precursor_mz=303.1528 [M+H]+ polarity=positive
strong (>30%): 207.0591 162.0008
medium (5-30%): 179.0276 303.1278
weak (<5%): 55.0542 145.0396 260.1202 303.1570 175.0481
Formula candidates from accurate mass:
C17H22N2OS (+0.8 ppm), C12H25F2O4P (-1.1 ppm), C15H24FO3P (+2.7 ppm), C8H23ClN6O4 (-4.7 ppm); 16 CHNOPSFCl formulas within 5 ppm
Formula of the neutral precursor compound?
C17H22N2OS
Structural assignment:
CCSc1nc2ccccc2c(=O)n1C1CCC(C)CC1
What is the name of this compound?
2-(ethylsulfanyl)-3-(4-methylcyclohexyl)-3,4-dihydroquinazolin-4-one
Which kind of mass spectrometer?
Orbitrap ID-X
Energy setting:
merged NCE 20/30/60
